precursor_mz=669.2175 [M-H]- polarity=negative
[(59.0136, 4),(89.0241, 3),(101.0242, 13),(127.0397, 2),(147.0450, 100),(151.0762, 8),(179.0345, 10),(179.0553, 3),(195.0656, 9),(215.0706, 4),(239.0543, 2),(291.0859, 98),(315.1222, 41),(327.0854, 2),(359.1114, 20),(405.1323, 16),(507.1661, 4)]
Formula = C34H38O14
Precursor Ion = C34H37O14-
Class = Prenol lipids / Terpene glycosides
Smiles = COC(=O)C1=COC(OC2OC(CO)C(O)C(O)C2O)C(=CCOC(=O)C=Cc2ccccc2)C1CC(=O)OCCc1ccc(O)cc1
Instrument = Orbitrap ID-X
Collision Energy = NCE 20
